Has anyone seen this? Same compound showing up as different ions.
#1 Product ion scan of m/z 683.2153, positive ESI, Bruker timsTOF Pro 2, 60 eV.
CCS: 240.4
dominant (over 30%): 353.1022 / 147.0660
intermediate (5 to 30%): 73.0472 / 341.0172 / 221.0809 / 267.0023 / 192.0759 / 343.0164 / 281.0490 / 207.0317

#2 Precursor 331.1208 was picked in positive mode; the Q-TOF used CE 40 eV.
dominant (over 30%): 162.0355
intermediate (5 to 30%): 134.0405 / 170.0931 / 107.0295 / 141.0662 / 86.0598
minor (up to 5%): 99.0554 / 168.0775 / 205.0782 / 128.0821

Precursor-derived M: 330.1130 from 683.2153 as [2M+Na]+, 330.1135 from 331.1208 as [M+H]+.
Question: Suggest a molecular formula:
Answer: C16H15FN4O3
Question: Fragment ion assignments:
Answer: from the [2M+Na]+ precursor, 353.1022 C16H15FN4NaO3+
Question: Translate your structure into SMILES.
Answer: o1c(C)nnc1C1CN(C(=O)c2cc3c(F)cccc3[nH]2)CCO1
